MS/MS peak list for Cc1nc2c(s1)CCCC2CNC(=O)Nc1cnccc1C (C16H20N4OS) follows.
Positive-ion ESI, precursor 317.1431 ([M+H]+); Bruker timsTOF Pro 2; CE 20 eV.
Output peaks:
MZ | 135.0559 | 166.0691 | 183.0958
Abund | 621 | 104 | 999
ion | C7H7N2O+ | C9H12NS+ | C9H15N2S+
Collision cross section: 246.2
